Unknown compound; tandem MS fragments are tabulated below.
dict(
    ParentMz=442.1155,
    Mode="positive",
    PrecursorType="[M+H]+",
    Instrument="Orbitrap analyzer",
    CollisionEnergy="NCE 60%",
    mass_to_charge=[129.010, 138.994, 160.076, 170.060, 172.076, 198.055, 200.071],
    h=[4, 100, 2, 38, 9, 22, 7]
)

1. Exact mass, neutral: 441.1091
2. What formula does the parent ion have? C22H21ClN3O5+
3. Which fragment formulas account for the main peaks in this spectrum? 200.071 C12H10NO2+; 198.055 C12H8NO2+; 172.076 C11H10NO+; 170.060 C11H8NO+; 138.994 C7H4ClO+
4. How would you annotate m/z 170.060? C11H8NO+
5. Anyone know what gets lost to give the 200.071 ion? C10H11ClN2O3
6. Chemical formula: C22H20ClN3O5
7. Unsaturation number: 14
8. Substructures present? carboxylic acid; amide; benzene ring; pyridine; aryl chloride
9. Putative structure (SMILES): CC(NC(=O)C(Cc1cc(=O)[nH]c2ccccc12)NC(=O)c1ccc(Cl)cc1)C(=O)O
